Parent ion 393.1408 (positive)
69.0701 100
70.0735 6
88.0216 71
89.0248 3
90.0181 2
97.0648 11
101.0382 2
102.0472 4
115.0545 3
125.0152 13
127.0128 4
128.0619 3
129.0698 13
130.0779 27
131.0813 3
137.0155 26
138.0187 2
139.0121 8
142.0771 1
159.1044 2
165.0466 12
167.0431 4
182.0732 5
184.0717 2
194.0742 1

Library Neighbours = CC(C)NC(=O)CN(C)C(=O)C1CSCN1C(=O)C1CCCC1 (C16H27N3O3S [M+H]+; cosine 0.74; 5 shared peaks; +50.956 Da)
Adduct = [M+H]+
Neutral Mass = 392.1325
Formula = C20H25ClN2O2S
Precursor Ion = C20H26ClN2O2S+
Fragments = 137.0155 C8H6Cl+, 130.0779 C10H10+, 129.0698 C10H9+, 88.0216 C3H6NS+, 69.0701 C5H9+
Diagnostic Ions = 125.0152 = chlorobenzyl
Smiles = C1(C(=O)N2CSCC2C(=O)NCC2(c3ccc(Cl)cc3)CC2)CCCC1
Instrument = Bruker timsTOF Pro 2
Collision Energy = 60 eV
Ccs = 187.6
